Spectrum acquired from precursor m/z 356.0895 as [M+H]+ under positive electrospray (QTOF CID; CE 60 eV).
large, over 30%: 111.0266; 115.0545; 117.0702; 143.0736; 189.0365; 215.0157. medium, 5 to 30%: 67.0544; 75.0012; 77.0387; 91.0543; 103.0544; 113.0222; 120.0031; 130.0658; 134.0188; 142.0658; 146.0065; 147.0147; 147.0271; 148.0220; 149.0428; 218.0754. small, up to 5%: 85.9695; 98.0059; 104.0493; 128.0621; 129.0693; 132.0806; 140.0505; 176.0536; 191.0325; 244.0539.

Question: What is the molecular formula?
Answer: C18H17N3OS2
Question: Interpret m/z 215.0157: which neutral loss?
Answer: C8H13S
Question: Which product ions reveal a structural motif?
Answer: 77.0387 = phenyl
Question: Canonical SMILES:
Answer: CC(C(=O)Nc1nnc(C2(c3ccccc3)CC2)s1)c1ccsc1
